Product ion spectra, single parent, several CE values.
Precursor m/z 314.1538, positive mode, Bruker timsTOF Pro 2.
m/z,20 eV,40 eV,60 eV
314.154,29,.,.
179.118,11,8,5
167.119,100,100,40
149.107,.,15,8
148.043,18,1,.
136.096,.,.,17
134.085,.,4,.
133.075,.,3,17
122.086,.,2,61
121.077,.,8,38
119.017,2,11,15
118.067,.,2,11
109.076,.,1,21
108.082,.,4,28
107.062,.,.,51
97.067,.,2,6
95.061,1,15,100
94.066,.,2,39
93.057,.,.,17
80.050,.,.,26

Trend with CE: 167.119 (C9H15N2O+) dominant early, 95.061 (C5H7N2+) dominant late.
Adduct	[M+H-CH3OH]+
Fragments	179.118 C10H15N2O+; 167.119 C9H15N2O+; 149.107 C9H13N2+; 148.043 C5H10NO2S+; 133.075 C8H9N2+; 121.077 C7H9N2+; 119.017 C4H7O2S+; 118.067 C8H8N+
Formula	C15H27N3O4S
Name	2-methoxy-2-methyl-N-{[(2R,3S)-2-(1-methyl-1H-pyrazol-5-yl)oxan-3-yl]methyl}propane-1-sulfonamide
Smiles	COC(C)(C)CS(=O)(=O)NCC1CCCOC1c1ccnn1C
